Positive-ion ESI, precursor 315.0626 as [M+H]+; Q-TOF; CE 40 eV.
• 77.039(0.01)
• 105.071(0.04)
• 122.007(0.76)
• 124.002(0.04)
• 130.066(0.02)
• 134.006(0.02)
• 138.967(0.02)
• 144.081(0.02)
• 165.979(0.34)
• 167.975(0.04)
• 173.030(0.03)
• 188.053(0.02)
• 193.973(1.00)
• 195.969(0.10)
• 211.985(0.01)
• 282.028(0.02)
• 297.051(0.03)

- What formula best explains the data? C16H14N2OS2
- Peak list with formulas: 193.973 C8H4NOS2+, 165.979 C7H4NS2+, 105.071 C8H9+
- What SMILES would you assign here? Cc1ccc(C)c(NC(=O)c2csc(-c3cccs3)n2)c1
